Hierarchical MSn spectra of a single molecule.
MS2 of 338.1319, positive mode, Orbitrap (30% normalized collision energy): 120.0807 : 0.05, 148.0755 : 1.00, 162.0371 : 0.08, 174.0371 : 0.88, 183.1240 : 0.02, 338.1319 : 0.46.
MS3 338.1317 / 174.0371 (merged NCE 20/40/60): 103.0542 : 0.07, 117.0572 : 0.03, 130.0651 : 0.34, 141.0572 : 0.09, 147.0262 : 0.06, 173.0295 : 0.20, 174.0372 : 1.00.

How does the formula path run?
C19H20N3OS+, minus C9H12N2O gives C10H8NS+
Adduct: [M+H]+
Identify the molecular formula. C19H19N3OS
2D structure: CN(C)c1cccc(C(=O)NCc2cccnc2-c2cccs2)c1
